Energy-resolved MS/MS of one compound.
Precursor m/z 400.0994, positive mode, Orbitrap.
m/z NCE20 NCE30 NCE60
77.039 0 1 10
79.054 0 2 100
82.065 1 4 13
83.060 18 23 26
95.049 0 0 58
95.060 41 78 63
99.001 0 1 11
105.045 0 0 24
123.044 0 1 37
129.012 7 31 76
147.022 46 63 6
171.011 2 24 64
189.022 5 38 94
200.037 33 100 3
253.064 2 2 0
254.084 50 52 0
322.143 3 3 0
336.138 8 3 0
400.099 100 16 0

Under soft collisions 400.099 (C16H22N3O5S2+) leads; under hard collisions 79.054 (C6H7+) leads.
Q: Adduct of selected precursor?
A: [M+H]+
Q: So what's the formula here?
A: C16H21N3O5S2
Q: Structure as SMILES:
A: COc1ccccc1S(=O)(=O)N1CCC(S(=O)(=O)c2nccn2C)CC1
